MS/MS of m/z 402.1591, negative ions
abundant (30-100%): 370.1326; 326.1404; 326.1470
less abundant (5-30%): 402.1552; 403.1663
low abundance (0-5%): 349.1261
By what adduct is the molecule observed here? [M-H]-
Which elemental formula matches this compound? C21H26ClN3O3
Elucidated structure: COC(=O)C1(NC(=O)Cc2c(C)nn(-c3ccc(Cl)cc3)c2C)CCCCC1
MS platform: Bruker timsTOF Pro 2
Collision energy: 20 eV
Collision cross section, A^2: 201.4
